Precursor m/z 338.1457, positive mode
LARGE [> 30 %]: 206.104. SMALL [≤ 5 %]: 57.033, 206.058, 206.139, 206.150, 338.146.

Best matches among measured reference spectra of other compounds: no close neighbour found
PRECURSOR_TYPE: [M+H]+
What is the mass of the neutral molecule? 337.1386
What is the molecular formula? C14H19N5O5
How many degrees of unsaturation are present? 8
Give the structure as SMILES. OCC1OC(n2cnc3c(NC4CCOC4)ncnc32)C(O)C1O
What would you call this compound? Tecadenoson
Instrument: Orbitrap ID-X
Energy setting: 30% (normalized)
